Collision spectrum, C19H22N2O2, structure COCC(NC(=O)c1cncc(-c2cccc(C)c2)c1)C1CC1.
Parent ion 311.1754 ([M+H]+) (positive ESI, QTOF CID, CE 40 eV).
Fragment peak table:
- m/z = 213.103 i = 1000 annotation = C13H13N2O+
- m/z = 168.081 i = 264 annotation = C12H10N+
- m/z = 170.097 i = 219 annotation = C12H12N+
- m/z = 196.077 i = 70 annotation = C13H10NO+
- m/z = 198.092 i = 63 annotation = C13H12NO+
- m/z = 167.074 i = 43 annotation = C12H9N+
- m/z = 195.092 i = 33 annotation = C13H11N2+
- m/z = 237.103 i = 20 annotation = C15H13N2O+
CCS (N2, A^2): 186.7
